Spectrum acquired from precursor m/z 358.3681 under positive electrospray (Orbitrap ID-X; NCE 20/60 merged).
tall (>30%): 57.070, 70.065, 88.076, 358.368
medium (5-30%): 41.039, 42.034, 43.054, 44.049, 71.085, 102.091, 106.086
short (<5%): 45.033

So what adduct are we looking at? [M+H]+
Identify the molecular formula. C22H47NO2
In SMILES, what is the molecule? CCCCCCCCCCCCCCCCCCN(CCO)CCO
Exam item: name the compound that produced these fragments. Stearyldiethanolamine
